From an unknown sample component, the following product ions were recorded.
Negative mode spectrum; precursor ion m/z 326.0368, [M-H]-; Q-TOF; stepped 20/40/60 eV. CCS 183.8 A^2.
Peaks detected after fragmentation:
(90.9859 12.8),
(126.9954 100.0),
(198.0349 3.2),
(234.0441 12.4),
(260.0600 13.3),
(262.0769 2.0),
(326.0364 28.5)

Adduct [M-H]- -> M = 326.0368 + 1.0073 = 327.0441 Da
Taking C13H14ClN3O3S from the 89 candidates at 10 ppm (-1.1 ppm error, RDBE 8).
Subformula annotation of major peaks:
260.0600 C13H11ClN3O-, loss of H2O2S
234.0441 C11H9ClN3O-, loss of C2H4O2S
198.0349 C7H8N3O2S-, loss of C6H5ClO
126.9954 C6H4ClO-, loss of C7H9N3O2S
90.9859 C2H3O2S-, loss of C11H10ClN3O
Fragment-to-structure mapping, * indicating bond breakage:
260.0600 *CCc1nnc(COc2ccc(Cl)cc2)n1CC*
198.0349 *Cc1nnc2n1CCS(=O)(=O)CC2
126.9954 *Oc1ccc(Cl)cc1
Identification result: 3-[(4-chlorophenoxy)methyl]-5H,6H,8H,9H-7lambda6-[1,2,4]triazolo[4,3-d][1,4]thiazepine-7,7-dione (C13H14ClN3O3S) with SMILES O=S1(=O)CCc2nnc(COc3ccc(Cl)cc3)n2CC1.
